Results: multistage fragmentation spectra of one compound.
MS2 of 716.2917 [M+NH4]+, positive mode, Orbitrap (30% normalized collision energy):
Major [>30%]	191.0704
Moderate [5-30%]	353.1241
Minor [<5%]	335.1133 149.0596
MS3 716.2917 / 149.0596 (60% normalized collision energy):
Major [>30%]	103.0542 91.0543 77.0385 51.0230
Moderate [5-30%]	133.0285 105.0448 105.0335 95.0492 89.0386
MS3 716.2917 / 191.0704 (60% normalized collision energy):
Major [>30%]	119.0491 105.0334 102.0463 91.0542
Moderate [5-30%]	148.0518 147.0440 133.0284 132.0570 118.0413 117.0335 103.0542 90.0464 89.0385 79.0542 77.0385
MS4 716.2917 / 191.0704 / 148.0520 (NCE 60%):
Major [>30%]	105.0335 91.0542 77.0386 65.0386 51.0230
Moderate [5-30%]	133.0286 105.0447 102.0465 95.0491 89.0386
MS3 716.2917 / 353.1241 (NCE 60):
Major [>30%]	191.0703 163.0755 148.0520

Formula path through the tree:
C36H46NO14+, minus C27H37NO12 gives C9H9O2+
C36H46NO14+, minus C25H35NO11 gives C11H11O3+, minus C2H3O gives C9H8O2+
C36H46NO14+, minus C19H25NO6 gives C17H21O8+
{"formula": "C36H42O14", "class": "Linear diarylheptanoids", "smiles": "COc1ccc(C=CC(=O)OCC2OC(OC(CCc3ccc(O)c(O)c3)CC(=O)CCc3ccc(O)c(O)c3)C(O)C(O)C2O)cc1OC"}
